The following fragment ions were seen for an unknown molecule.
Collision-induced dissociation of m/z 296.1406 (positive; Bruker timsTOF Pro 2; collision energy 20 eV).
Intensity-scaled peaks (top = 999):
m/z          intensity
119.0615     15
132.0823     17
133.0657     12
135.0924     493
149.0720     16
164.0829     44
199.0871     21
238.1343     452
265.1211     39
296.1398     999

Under [M+H]+, neutral M equals 296.1406 - 1.0073 = 295.1333 Da.
At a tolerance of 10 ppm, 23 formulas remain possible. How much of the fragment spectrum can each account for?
C15H22NO3P -1.4 ppm, 100%
C17H17N3O2 +4.2 ppm, 100%
C10H14FN9O +9.5 ppm, 100%
Coverage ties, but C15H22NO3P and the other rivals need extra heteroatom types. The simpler C17H17N3O2 is right (+4.2 ppm; RDBE 11).
Formulas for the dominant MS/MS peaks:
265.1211 C16H15N3O+, loss of CH3O
238.1343 C15H16N3+, loss of C2H2O2
164.0829 C8H10N3O+, loss of C9H8O
Substructure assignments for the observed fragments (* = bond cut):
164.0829 *NC(=O)c1ccnc(C2CC2)n1
These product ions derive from O=C(NC1(c2ccccc2)COC1)c1ccnc(C2CC2)n1, molecular formula C17H17N3O2.
